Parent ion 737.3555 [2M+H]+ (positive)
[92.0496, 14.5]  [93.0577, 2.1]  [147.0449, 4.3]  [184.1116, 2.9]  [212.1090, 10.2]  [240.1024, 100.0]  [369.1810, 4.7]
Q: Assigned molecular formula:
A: C21H24N2O4
Q: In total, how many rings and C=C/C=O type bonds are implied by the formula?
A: 11
Q: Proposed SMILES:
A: Cc1cc(C(=O)N2CCCC(C(=O)O)C2)cc(C)c1OCc1cccnc1
Q: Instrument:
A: Bruker timsTOF Pro 2
Q: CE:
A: 60 eV
Q: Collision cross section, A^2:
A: 258.9
